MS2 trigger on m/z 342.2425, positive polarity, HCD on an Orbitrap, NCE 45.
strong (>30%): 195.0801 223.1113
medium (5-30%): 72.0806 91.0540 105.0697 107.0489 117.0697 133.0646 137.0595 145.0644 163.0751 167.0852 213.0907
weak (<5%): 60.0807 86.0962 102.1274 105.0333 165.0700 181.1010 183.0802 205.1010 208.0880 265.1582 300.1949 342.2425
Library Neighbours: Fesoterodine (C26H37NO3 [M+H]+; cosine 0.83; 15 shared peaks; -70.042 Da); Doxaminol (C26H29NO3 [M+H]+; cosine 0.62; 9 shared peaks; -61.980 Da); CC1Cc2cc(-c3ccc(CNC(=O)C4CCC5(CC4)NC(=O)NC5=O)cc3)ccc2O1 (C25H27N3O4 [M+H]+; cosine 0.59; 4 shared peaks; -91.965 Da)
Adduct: [M+H]+
Formula: C22H31NO2
Class: Benzene and substituted derivatives / Diphenylmethanes
Smiles: CC(C)N(CCC(c1ccccc1)c1cc(CO)ccc1O)C(C)C
Name: Desfesoterodine
